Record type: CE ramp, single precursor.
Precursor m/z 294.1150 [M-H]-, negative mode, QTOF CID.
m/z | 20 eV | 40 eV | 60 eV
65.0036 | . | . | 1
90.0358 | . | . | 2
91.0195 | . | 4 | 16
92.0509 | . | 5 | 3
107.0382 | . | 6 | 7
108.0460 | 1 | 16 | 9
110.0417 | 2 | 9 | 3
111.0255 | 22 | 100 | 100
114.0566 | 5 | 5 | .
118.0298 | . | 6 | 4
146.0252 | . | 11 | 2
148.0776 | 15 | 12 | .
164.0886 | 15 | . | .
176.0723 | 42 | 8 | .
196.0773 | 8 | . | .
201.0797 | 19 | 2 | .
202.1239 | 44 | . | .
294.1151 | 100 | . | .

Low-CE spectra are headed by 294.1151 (C15H17FNO4-); high-CE spectra are headed by 111.0255 (C6H4FO-).
fragments: 202.1239 C13H16NO-, 201.0797 C12H11NO2-, 164.0886 C10H11FN-, 146.0252 C8H4NO2-, 111.0255 C6H4FO-, 108.0460 C6H6NO-
formula: C15H18FNO4
smiles: CCC(Oc1ccccc1F)C(=O)N1CCC(C(=O)O)C1
